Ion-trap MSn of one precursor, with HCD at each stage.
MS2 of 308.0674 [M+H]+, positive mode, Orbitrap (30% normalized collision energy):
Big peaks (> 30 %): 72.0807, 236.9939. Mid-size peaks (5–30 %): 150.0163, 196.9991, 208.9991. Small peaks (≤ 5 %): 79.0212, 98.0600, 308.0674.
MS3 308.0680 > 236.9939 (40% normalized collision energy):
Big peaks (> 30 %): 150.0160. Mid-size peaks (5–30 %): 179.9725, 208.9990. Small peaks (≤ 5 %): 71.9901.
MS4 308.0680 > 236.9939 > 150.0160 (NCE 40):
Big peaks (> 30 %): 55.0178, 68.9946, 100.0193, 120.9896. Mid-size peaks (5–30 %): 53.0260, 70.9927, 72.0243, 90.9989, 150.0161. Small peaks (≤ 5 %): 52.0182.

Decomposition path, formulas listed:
C11H13F3N3O2S+ -(C4H9N)-> C7H4F3N2O2S+
- MolecularFormula: C11H12F3N3O2S
- Predicted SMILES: O=C(CSc1nc(=O)cc(C(F)(F)F)[nH]1)N1CCCC1
